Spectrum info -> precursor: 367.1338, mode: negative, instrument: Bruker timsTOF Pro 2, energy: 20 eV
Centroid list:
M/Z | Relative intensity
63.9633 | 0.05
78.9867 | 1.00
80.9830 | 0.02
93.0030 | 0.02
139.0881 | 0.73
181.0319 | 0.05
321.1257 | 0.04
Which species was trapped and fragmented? [M+HCOO]-
What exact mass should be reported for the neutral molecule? 322.1351
Proposed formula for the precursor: C17H23N2O5S-
For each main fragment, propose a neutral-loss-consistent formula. 181.0319 C9H9O2S-; 139.0881 C7H11N2O-; 78.9867 CH3O2S-
Q: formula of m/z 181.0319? C9H9O2S-
For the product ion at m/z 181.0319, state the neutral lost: C8H14N2O3
Neutral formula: C16H22N2O3S
Ring/double-bond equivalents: 7
Substructures: urea, benzene ring
SMILES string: c1ccccc1C(CS(C)(=O)=O)NC(=O)NC1C=CCCC1
Which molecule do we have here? 3-(cyclohex-2-en-1-yl)-1-(2-methanesulfonyl-1-phenylethyl)urea
